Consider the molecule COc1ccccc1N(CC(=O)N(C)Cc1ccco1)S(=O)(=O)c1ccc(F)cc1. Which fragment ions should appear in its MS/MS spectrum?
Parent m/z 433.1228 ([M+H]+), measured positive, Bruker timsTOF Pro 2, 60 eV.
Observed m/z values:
intense, > 30 % | 121.053; 136.076
moderate, 5–30 % | 81.034; 120.045
faint, ≤ 5 % | 91.054; 93.058; 106.065; 107.049; 108.045; 108.081; 118.066; 123.068
CCS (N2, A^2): 193.0
